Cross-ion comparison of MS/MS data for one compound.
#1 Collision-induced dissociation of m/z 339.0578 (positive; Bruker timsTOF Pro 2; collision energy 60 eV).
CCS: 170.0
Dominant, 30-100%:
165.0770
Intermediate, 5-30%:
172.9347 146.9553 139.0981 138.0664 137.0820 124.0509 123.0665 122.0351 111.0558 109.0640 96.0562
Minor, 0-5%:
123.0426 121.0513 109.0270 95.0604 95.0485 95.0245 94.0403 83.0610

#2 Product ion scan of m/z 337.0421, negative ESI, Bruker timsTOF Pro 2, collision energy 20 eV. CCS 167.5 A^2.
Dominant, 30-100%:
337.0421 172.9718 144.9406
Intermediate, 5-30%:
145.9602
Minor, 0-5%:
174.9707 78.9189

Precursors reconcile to 338.0505 from 339.0578 as [M+H]+, 338.0494 from 337.0421 as [M-H]-.
formula	C12H15BrN6O
fragments	from the [M+H]+ precursor, 172.9347 C4H2BrN2O+, 165.0770 C7H9N4O+, 146.9553 C3H4BrN2+, 138.0664 C6H8N3O+, 124.0509 C5H6N3O+
smiles	CCn1ncc(Br)c1C(=O)Nc1cncnc1N(C)C
